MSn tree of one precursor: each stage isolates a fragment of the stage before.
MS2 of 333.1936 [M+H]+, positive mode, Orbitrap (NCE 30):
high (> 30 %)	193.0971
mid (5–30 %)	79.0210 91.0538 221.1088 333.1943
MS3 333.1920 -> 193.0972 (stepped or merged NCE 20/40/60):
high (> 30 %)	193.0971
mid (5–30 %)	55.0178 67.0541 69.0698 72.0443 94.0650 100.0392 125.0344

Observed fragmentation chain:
C17H25N4O3+ -(C7H12N2O)-> C10H13N2O2+
formula	C17H24N4O3
smiles	O=C1CC2(CCN(C(=O)CCc3nnc(C4CCCC4)o3)C2)CN1
